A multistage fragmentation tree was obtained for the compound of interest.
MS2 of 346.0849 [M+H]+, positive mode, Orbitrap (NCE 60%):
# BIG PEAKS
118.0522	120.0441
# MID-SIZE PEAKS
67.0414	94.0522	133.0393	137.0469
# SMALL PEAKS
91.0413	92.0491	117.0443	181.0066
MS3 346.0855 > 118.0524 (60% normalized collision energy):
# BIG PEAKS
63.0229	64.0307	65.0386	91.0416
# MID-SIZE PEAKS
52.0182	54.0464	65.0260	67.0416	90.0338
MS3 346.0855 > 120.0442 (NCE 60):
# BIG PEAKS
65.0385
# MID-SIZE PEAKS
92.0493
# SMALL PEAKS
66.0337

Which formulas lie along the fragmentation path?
C16H16N3O4S+ -(C9H10NO4S)-> C7H6N2+
C16H16N3O4S+ -(C9H10N2O3S)-> C7H6NO+
{"formula": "C16H15N3O4S", "smiles": "CCOC(=O)c1ccc(NS(=O)(=O)c2c[nH]c3ncccc23)cc1"}
